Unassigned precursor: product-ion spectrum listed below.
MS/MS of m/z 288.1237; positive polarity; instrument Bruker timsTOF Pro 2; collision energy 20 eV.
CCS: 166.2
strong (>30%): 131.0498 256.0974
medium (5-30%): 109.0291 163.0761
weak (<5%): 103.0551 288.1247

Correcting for [M+H]+, the parent compound comes out at 288.1237 - 1.0073 = 287.1164 Da.
30 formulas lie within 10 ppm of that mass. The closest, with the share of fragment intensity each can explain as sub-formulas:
C16H17NO4 +2.3 ppm, 100%
C10H18N5O3P +5.9 ppm, 100%
C9H14FN7O3 +7.7 ppm, 100%
Coverage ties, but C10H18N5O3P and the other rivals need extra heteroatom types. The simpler C16H17NO4 is right (+2.3 ppm; RDBE 9).
Can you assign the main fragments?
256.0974 C15H14NO3+, loss of methanol (CH4O)
163.0761 C10H11O2+, loss of C6H7NO2
131.0498 C9H7O+, loss of C7H11NO3
109.0291 C6H5O2+, loss of C10H13NO2
Correct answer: COC(=O)c1ccc(CCNC(=O)c2occc2C)cc1 with formula C16H17NO4
